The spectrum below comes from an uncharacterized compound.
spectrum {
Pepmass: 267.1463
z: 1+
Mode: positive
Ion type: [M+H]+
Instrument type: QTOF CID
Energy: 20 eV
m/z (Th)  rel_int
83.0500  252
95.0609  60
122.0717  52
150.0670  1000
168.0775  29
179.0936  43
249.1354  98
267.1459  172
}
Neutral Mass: 266.1379
Precursor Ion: C12H19N4O3+
Fragments: 249.1354 C12H17N4O2+, 179.0936 C8H11N4O+, 150.0670 C7H8N3O+, 122.0717 C6H8N3+, 83.0500 C5H7O+
Neutral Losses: H2O (water) to 249.1354, C4H8O2 (C4H8O2) to 179.0936
Formula: C12H18N4O3
Rdbe: 6
Groups: amide; alcohol; aniline nitrogen
Smiles: CN(C)c1cnc(C(=O)NCC2(O)CCOC2)cn1
